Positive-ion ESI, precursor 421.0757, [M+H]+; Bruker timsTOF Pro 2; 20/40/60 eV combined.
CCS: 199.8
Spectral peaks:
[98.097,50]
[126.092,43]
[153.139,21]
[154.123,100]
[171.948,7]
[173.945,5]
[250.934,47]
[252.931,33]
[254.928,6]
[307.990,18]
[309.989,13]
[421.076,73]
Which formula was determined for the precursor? C17H23Cl2N2O4S+
Deduce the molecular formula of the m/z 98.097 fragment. C6H12N+
Assigned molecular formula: C17H22Cl2N2O4S
Unsaturation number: 7
Functional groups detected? amide, lactam, sulfone, benzene ring, aryl chloride
Can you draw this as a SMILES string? C1CCC(=O)N(CCCNC(=O)c2cc(S(C)(=O)=O)c(Cl)cc2Cl)CC1
State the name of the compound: 2,4-dichloro-5-methanesulfonyl-N-[3-(2-oxoazepan-1-yl)propyl]benzamide
